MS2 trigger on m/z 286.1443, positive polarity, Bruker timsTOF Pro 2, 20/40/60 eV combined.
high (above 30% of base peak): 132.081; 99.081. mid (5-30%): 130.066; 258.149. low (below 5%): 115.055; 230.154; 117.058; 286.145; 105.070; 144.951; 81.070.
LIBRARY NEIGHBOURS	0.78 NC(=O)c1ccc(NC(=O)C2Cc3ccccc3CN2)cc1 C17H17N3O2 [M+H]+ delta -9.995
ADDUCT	[M+H-NH3]+
FORMULA	C17H22N2O3
SMILES	C(=O)(C1OC(C)CC1C)N1Cc2ccccc2CC1C(N)=O
